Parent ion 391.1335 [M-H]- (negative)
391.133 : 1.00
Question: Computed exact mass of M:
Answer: 392.1406
Question: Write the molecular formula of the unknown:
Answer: C19H24N2O5S
Question: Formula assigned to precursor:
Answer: C19H23N2O5S-
Question: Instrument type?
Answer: Orbitrap ID-X
Question: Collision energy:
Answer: NCE 20%
